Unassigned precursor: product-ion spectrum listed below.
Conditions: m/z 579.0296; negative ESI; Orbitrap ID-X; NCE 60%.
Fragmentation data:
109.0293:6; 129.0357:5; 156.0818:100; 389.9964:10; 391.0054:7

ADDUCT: [M+HCOO]-
FORMULA: C25H18Cl3FN2O4
SMILES: Cc1cn(C(=O)c2c(-c3c(Cl)cc(Cl)cc3Cl)noc2C(C)(C)F)c2cccc(C=CC(=O)O)c12
NAME: Safusidenib
